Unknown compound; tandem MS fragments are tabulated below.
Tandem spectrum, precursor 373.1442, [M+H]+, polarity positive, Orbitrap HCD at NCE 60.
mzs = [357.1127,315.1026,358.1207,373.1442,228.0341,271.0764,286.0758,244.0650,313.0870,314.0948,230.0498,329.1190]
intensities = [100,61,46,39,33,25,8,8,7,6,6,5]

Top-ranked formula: C17H20N6O2S
What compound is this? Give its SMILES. c1nc(N)ncc1-c1nc(N2CCOCC2)c2sc(C(C)(C)O)cc2n1
